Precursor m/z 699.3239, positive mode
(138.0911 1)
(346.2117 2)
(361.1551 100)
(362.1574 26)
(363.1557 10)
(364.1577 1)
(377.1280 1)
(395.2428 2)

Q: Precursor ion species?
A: [2M+Na]+
Q: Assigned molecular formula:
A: C17H26N2O3S
Q: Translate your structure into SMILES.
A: Cc1ccc(NC(=O)C(C)(C)C)cc1S(=O)(=O)N1CCCCC1
Q: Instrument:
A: Bruker timsTOF Pro 2
Q: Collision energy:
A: stepped 20/40/60 eV
Q: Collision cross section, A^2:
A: 261.2
